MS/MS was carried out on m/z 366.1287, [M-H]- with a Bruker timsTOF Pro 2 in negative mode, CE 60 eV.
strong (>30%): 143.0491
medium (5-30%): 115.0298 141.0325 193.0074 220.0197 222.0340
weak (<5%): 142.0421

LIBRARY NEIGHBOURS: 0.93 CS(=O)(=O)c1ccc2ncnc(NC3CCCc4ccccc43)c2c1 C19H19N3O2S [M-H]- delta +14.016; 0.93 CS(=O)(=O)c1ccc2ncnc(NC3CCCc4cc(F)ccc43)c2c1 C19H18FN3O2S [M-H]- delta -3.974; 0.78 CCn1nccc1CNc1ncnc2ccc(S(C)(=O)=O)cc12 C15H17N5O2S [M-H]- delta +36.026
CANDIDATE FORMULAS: C14H26ClF4NOS (0.0 ppm), C20H21N3O2S (+1.4 ppm), C12H25N5O4S2 (+3.2 ppm), C17H19F2N3O4 (+4.4 ppm); 88 CHNOPSFCl formulas within 10 ppm
FORMULA: C20H21N3O2S
GROUPS: sulfone, benzene ring, pyrimidine
SMILES: Cc1ccc2c(c1)C(Nc1ncnc3ccc(S(C)(=O)=O)cc13)CCC2
